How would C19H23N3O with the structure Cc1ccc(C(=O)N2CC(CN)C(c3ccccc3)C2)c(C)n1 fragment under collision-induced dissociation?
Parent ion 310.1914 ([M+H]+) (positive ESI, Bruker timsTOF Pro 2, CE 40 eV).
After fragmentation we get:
# m/z (Th)|Int. %|label
77.0395|5.2|C6H5+
79.0549|7.0|C6H7+
106.0660|77.7|C7H8N+
131.0864|2.7|C10H11+
134.0611|100.0|C8H8NO+
136.0768|14.6|C8H10NO+
160.1132|3.5|C11H14N+
177.1401|2.9|C11H17N2+
Collision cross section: 182.0
